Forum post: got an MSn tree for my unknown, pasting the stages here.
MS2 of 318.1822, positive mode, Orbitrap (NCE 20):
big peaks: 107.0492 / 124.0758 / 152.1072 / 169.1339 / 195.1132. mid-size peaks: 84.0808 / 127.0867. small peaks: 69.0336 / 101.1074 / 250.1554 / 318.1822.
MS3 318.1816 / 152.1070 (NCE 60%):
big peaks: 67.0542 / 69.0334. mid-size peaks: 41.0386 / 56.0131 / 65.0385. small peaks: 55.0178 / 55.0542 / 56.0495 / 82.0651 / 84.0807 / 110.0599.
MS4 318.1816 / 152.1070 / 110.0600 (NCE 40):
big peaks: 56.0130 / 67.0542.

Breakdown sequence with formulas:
C17H24N3O3+, minus C8H10N2O2 gives C9H14NO+, minus C3H6 gives C6H8NO+
{"adduct": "[M+H]+", "formula": "C17H23N3O3", "smiles": "O=C(NCc1cccc(O)c1)NC1CCN(C(=O)C2CC2)CC1"}
